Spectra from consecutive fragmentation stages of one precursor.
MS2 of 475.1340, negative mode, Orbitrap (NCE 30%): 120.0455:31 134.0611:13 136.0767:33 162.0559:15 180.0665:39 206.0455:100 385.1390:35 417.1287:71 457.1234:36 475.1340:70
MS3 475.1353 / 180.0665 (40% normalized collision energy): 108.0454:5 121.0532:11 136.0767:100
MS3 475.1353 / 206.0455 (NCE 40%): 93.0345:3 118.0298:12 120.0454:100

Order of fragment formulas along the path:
C22H23N2O10-, minus C13H13NO7 gives C9H10NO3-
C22H23N2O10-, minus C12H15NO6 gives C10H8NO4-
Ionization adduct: [M-H]-
Formula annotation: C22H24N2O10
Elucidated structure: C(=O)(O)CN(CC(=O)O)c1ccccc1OCCOc1ccccc1N(CC(=O)O)CC(=O)O
Compound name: BAPTA
